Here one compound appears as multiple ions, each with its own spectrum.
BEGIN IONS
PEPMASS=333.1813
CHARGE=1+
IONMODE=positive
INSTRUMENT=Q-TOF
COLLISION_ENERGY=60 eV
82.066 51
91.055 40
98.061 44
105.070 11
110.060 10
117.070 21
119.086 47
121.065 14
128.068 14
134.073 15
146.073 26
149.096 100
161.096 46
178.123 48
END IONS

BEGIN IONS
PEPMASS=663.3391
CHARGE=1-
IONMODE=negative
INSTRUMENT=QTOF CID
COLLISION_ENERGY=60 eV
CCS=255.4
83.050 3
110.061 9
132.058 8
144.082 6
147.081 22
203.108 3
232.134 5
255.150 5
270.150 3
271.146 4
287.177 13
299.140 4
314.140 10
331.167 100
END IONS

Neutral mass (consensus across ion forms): 332.1740 from 333.1813 as [M+H]+, 332.1732 from 663.3391 as [2M-H]-
- MolecularFormula: C18H24N2O4
- Note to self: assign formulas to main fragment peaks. from the [M+H]+ precursor, 178.123 C11H16NO+, 161.096 C11H13O+, 149.096 C10H13O+, 119.086 C9H11+, 82.066 C5H8N+
- Putative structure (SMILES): COc1cccc2c1CCN(C(=O)C1CCC(C(=O)O)NC1)CC2
